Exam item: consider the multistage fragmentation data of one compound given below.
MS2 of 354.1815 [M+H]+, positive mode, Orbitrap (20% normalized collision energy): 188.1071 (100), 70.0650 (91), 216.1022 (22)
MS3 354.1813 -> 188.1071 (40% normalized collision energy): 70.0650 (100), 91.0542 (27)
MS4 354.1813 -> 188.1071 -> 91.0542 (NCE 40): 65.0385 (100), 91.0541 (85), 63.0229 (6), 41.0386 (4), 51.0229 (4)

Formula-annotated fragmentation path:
C20H24N3O3+ -(C8H10N2O2)-> C12H14NO+ -(C5H7NO)-> C7H7+
formula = C20H23N3O3
smiles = COc1ccc(N(C)C(=O)C2CCCN2C(=O)Cc2ccccc2)cn1
